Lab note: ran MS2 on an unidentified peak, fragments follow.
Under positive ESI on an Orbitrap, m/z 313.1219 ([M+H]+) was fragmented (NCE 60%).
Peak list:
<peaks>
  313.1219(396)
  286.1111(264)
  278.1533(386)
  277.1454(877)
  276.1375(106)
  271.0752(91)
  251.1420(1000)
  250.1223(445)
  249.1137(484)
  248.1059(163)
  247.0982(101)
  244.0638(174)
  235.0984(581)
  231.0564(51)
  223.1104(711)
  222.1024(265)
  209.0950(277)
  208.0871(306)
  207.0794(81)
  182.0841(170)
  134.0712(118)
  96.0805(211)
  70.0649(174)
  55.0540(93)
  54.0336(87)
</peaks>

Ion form [M+H]+; neutral M computed as 313.1219 - 1.0073 = 312.1146.
27 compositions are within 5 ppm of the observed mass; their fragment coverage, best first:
C17H17ClN4 +1.4 ppm, 99%
C9H21ClN6O2S +3.5 ppm, 91%
C7H15ClF2N10 +2.7 ppm, 88%
m/z 250.1223 unexplained by C9H21ClN6O2S; explained by C17H17ClN4 as C15H14N4+.
C17H17ClN4 accounts for the largest share of fragment intensity and is selected (+1.4 ppm, RDBE 11).
My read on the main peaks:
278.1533 C17H18N4+, loss of a chlorine radical (Cl)
277.1454 C17H17N4+, loss of hydrogen chloride (ClH)
250.1223 C15H14N4+, loss of C2H4Cl
249.1137 C15H13N4+, loss of C2H5Cl
235.0984 C14H11N4+, loss of C3H7Cl
209.0950 C13H11N3+, loss of C4H7ClN
208.0871 C13H10N3+, loss of C4H8ClN
Portions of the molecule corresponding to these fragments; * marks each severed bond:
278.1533 *c1ccccc1-c1cnn2c(N3CCCC3)cc(C)nc12
277.1454 *c1ccccc1-c1cnn2c(N3CCCC3)cc(C)nc12
209.0950 *c1ccccc1-c1cnn2c(*)cc(C)nc12
208.0871 *c1ccccc1-c1cnn2c(*)cc(C)nc12
Annotation: c12nc(C)cc(N3CCCC3)n1ncc2-c1ccccc1Cl, C17H17ClN4
